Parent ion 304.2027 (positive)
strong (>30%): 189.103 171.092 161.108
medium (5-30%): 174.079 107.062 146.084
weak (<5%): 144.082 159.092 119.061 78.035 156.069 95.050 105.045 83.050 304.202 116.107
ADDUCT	[M+H]+
FORMULA	C17H25N3O2
FRAGMENTS	189.103 C11H13N2O+, 171.092 C11H11N2+, 161.108 C10H13N2+
SMILES	CC1CN(c2ccccn2)CC1C(=O)N(C)CC1CC(O)C1
INSTRUMENT	Bruker timsTOF Pro 2
COLLISION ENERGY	40 eV
CCS	172.1
